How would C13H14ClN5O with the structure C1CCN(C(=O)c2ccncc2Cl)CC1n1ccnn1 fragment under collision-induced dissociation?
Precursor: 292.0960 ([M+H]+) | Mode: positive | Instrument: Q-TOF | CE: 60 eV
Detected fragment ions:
ABUNDANT (30-100%): m/z 111.9955 / 84.9848 / 113.0029 / 139.9906
LESS ABUNDANT (5-30%): m/z 114.0110 / 76.0191 / 78.0347 / 84.0818
LOW ABUNDANCE (0-5%): m/z 127.0190 / 92.0498 / 140.0268
Ion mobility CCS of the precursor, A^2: 163.6
